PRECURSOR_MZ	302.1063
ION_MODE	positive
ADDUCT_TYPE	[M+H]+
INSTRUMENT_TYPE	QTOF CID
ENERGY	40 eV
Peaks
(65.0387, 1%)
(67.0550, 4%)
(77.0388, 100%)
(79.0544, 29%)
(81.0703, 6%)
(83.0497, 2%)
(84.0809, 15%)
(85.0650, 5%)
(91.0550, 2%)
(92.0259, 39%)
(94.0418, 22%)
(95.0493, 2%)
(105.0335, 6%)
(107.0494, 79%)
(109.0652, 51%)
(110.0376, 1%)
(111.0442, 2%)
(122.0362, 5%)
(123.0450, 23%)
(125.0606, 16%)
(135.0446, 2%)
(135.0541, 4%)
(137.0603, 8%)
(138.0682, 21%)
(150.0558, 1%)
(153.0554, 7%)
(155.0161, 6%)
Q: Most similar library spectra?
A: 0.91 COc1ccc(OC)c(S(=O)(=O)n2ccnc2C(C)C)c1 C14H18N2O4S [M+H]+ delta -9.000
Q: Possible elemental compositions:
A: C13H19NO5S (+2.1 ppm), C14H15N5OS (-2.3 ppm), C11H22ClFNO3P (-6.5 ppm), C13H16FNO6 (+9.5 ppm); 36 CHNOPSFCl formulas within 10 ppm
Q: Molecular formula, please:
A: C13H19NO5S
Q: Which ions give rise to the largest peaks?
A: 109.0652 C7H9O+, 107.0494 C7H7O+, 92.0259 C6H4O+, 79.0544 C6H7+, 77.0388 C6H5+
Q: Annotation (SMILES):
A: COc1ccc(OC)c(S(=O)(=O)NCC2CCCO2)c1
